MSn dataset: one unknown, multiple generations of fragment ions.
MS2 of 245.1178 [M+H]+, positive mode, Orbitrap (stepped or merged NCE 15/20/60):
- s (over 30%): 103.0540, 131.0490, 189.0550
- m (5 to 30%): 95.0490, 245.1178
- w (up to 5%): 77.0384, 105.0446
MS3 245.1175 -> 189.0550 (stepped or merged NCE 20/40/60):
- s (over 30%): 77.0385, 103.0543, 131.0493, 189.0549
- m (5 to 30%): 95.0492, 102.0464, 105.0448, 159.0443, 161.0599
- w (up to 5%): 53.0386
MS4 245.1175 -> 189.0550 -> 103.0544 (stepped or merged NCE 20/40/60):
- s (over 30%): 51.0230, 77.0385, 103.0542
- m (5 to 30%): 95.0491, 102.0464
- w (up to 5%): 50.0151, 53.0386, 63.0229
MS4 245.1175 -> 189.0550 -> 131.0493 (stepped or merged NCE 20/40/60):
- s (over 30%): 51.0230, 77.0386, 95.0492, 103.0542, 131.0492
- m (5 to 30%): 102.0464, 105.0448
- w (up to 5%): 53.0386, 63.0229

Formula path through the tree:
C15H17O3+ -(C4H8)-> C11H9O3+ -(C3H2O3)-> C8H7+
C15H17O3+ -(C4H8)-> C11H9O3+ -(C2H2O2)-> C9H7O+
Based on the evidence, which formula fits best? C15H16O3. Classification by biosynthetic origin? Shikimates and Phenylpropanoids / Coumarins / Simple coumarins. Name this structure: Osthole. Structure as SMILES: COc1ccc2ccc(=O)oc2c1CC=C(C)C.
